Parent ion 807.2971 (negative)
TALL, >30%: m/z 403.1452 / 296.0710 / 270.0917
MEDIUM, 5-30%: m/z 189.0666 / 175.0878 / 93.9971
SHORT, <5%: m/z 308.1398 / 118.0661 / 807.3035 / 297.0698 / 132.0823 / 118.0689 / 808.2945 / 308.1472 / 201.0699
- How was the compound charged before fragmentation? [2M-H]-
- Determine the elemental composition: C19H24N4O4S
- Formula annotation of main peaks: 296.0710 C12H14N3O4S-, 270.0917 C11H16N3O3S-, 175.0878 C10H11N2O-, 93.9971 CH4NO2S-
- Degrees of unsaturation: 10
- What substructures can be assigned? amide, sulfonamide, urea, benzene ring
- Top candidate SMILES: CNS(=O)(=O)Cc1ccc(CNC(=O)CNC(=O)NCc2ccccc2)cc1
- Instrument: Bruker timsTOF Pro 2
- Energy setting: stepped 20/40/60 eV
- Collision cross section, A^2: 265.9
